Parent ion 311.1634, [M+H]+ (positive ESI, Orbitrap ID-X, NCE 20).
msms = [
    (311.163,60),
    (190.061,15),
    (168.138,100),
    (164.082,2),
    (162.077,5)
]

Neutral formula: C15H23ClN4O
Functional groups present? tertiary amine; piperidine; pyrimidine; aryl chloride
Canonical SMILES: CN(c1ncc(Cl)cn1)C1CCN(CC2CCCO2)CC1
Compound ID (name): 5-chloro-N-methyl-N-{1-[(oxolan-2-yl)methyl]piperidin-4-yl}pyrimidin-2-amine
